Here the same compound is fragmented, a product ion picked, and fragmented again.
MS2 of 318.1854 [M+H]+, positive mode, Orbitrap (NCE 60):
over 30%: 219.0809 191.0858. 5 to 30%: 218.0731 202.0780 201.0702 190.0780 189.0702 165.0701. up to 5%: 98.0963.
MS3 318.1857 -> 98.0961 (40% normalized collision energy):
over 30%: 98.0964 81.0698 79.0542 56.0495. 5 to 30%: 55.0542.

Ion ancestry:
C22H24NO+ -(C16H12O)-> C6H12N+
1. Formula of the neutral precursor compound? C22H23NO
2. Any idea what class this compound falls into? Indanes / Indanones
3. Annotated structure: O=C1C(=Cc2ccccc2)C(NC2CCCCC2)c2ccccc21
4. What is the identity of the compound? (E/Z)-BCI
